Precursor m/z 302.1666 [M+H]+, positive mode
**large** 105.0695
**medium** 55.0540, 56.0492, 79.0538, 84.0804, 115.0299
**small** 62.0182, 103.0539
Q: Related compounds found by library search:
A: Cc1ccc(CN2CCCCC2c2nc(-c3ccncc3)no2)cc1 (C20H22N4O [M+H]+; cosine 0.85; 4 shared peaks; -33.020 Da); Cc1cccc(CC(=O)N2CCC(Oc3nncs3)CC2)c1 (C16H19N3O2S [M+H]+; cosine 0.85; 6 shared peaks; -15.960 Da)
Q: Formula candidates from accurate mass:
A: C9H22ClF2N7 (0.0 ppm), C17H20FN3O (+0.9 ppm), C19H24ClN (-1.3 ppm), C15H25FNO2P (-4.6 ppm); 8 CHNOPSFCl formulas within 5 ppm
Q: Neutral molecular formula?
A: C17H20FN3O
Q: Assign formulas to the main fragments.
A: 115.0299 C4H4FN2O+; 105.0695 C8H9+; 103.0539 C8H7+; 84.0804 C5H10N+; 79.0538 C6H7+; 56.0492 C3H6N+; 55.0540 C4H7+
Q: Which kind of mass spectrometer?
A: Orbitrap ID-X
Q: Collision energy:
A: NCE 60%
